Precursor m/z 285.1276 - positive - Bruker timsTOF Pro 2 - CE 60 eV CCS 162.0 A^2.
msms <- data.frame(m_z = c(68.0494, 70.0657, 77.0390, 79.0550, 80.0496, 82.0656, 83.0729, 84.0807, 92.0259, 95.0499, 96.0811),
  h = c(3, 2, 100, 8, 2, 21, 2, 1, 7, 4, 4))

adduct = [M+H]+
candidate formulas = C13H20N2O3S (+3.0 ppm), C9H19F2N4O2P (-3.7 ppm), C8H21ClN6OS (+6.0 ppm), C12H23Cl2FN2 (-6.7 ppm), C15H18F2O3 (-7.3 ppm); 30 CHNOPSFCl formulas within 10 ppm
formula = C13H20N2O3S
precursor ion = C13H21N2O3S+
fragments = 82.0656 C5H8N+, 79.0550 C6H7+, 77.0390 C6H5+
diagnostic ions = 77.0390 = phenyl
smiles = CNCC1CCN(S(=O)(=O)c2ccccc2OC)C1
